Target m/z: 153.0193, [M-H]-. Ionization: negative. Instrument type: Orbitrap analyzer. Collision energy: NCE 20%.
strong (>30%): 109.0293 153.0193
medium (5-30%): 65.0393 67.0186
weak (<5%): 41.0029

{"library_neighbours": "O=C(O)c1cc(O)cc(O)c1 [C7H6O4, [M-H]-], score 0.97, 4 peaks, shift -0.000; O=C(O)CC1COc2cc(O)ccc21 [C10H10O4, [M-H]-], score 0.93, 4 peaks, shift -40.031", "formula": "C7H6O4", "neutral_losses": "CO2 (carbon dioxide) to 109.0293", "class": "Benzenoids > Benzene and substituted derivatives > Benzoic acids and derivatives", "groups": "carboxylic acid; phenol; benzene ring", "name": "2,4-dihydroxybenzoic acid", "smiles": "Oc1cc(O)ccc1C(=O)O", "reported_from": "Olea europaea"}
